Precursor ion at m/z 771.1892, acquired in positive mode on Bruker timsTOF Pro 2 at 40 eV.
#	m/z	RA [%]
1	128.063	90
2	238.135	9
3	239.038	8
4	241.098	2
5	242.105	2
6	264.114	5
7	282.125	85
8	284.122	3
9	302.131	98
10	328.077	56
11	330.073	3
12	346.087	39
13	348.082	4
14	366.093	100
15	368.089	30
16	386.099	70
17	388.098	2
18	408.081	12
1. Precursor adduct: [2M+H]+
2. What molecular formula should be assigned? C16H17F2N3O4S
3. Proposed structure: Cc1[nH]nc(C(F)F)c1NS(=O)(=O)c1cc(C(=O)O)cc2c1CCCC2
